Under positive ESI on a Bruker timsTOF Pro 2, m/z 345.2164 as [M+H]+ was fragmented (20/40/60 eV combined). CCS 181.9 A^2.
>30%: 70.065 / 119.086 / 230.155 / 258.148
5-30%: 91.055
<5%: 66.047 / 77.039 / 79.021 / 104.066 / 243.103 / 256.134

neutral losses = C4H9NO (morpholine) to 258.148
formula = C20H28N2O3
groups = amide, benzene ring, morpholine, pyrrolidine
smiles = Cc1ccccc1C(C)CC(=O)N1CCCC1C(=O)N1CCOCC1
